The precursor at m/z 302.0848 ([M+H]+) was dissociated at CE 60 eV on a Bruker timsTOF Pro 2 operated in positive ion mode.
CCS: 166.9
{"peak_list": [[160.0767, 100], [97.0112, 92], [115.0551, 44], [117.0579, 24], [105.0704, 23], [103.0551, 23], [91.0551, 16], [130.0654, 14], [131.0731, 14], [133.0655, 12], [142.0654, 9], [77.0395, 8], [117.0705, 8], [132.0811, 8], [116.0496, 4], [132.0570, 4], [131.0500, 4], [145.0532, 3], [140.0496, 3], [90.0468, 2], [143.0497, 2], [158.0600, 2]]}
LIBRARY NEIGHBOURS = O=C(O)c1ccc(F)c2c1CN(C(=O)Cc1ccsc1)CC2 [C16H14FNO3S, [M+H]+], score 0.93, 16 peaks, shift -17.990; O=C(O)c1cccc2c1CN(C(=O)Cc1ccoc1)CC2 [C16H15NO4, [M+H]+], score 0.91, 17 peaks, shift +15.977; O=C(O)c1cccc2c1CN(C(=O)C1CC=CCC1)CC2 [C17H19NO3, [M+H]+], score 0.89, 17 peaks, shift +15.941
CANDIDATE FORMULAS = C8H17ClFN5O2S (-0.1 ppm), C16H15NO3S (+0.9 ppm), C8H19N3O5S2 (+3.0 ppm), C8H11F4N5O3 (-7.6 ppm), C9H20NO6PS (+8.7 ppm); 46 CHNOPSFCl formulas within 10 ppm
FORMULA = C16H15NO3S
FRAGMENTS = 160.0767 C10H10NO+; 115.0551 C9H7+; 97.0112 C5H5S+
DIAGNOSTIC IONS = 91.0551 = benzyl/tropylium, 77.0395 = phenyl
SMILES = O=C(O)c1cccc2c1CN(C(=O)Cc1ccsc1)CC2
